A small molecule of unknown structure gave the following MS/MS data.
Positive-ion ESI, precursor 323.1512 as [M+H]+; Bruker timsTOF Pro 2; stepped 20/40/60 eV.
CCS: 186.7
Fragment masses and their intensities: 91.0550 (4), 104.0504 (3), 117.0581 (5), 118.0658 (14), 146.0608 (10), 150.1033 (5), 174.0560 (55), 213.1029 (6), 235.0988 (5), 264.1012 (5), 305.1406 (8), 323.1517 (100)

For [M+H]+ the neutral molecule weighs 323.1512 - 1.0073 = 322.1439.
Got 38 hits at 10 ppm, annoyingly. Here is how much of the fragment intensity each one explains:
C15H19FN4O3 -0.6 ppm, 92%
C16H23N2O3P -2.2 ppm, 100%
C18H18N4O2 +2.9 ppm, 100%
C11H15FN10O +7.7 ppm, 100%
Fragment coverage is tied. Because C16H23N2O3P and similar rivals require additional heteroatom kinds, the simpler C18H18N4O2 is chosen (+2.9 ppm; RDBE 12).
Diagnostic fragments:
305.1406 C18H17N4O+, loss of water (H2O)
235.0988 C14H11N4+, loss of C4H8O2
174.0560 C10H8NO2+, loss of C8H11N3
150.1033 C8H12N3+, loss of C10H7NO2
146.0608 C9H8NO+, loss of C9H11N3O
118.0658 C8H8N+, loss of C10H11N3O2
117.0581 C8H7N+, loss of C10H12N3O2
Substructure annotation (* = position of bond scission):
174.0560 *C(=O)c1ccc2c(c1)CCC(=O)N2
150.1033 *Nc1cnccc1NC1CC1
146.0608 *c1ccc2c(c1)CCC(=O)N2
Structure: O=C1CCc2cc(C(=O)Nc3cnccc3NC3CC3)ccc2N1 (C18H18N4O2).
